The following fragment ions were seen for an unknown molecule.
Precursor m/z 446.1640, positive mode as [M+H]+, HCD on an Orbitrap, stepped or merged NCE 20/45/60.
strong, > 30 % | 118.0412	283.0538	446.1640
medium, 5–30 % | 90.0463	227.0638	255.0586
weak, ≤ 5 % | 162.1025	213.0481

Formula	C24H23N5O2S
Name	1-({4-[4-(PYRIDIN-2-YL)PIPERAZINE-1-CARBONYL]PHENYL}METHYL)-1H,2H,3H-PYRIDO[2,3-B][1,4]THIAZIN-2-ONE
Smiles	S1CC(=O)N(Cc2ccc(C(=O)N3CCN(c4ccccn4)CC3)cc2)c2cccnc21
